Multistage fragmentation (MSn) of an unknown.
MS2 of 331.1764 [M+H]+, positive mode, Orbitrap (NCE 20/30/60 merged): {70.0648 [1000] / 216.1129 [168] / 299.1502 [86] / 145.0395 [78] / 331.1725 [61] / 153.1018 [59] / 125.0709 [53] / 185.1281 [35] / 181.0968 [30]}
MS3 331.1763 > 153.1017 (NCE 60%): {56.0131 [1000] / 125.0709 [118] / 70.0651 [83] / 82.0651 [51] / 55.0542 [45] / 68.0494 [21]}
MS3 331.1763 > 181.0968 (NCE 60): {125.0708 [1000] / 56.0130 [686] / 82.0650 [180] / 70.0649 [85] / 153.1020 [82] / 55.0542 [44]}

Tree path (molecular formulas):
C17H23N4O3+ -(C9H10N2O2)-> C8H13N2O+
1. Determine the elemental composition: C17H22N4O3
2. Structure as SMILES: COCCCNC(=O)N1CCCC1c1nc(-c2ccccc2)no1
